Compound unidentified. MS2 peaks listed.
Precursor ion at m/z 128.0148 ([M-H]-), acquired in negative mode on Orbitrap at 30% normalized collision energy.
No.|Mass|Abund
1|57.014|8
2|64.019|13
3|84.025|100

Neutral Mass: 129.0226
Formula: C5H4FNO2
Smiles: O=C(O)c1cc(F)c[nH]1
